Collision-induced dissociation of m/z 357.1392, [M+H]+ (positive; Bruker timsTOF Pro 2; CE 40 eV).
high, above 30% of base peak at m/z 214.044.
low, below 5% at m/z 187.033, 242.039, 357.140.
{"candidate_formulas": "C13H15F3N8O (-0.5 ppm), C13H23F3N4S2 (+0.8 ppm), C18H20N4O2S (+3.4 ppm), C14H25FO7S (+4.0 ppm), C8H21F4N6O3P (-8.3 ppm); 82 CHNOPSFCl formulas within 10 ppm", "formula": "C18H20N4O2S", "smiles": "c1ccc2nc(-c3cscn3)n(CC(=O)N(C)CC3CCOC3)c2c1"}
